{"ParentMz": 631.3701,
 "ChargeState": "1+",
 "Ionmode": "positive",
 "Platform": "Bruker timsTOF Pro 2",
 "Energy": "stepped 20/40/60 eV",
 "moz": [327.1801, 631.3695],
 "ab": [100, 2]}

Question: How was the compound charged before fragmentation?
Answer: [2M+Na]+
Question: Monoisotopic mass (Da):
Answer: 304.1899
Question: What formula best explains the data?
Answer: C16H24N4O2
Question: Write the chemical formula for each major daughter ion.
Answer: 327.1801 C16H24N4NaO2+
Question: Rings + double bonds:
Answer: 7
